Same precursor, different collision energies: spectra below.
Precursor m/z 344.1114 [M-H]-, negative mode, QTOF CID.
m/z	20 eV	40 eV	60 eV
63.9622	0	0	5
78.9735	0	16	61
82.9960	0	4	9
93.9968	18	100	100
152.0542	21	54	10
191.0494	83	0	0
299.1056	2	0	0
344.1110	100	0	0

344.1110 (C14H22N3O3S2-) dominates at low energy and 93.9968 (CH4NO2S-) at high energy.
Q: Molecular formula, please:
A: C14H23N3O3S2
Q: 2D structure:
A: CC(C)(CNC(=O)N1CCCC1c1cccs1)NS(C)(=O)=O
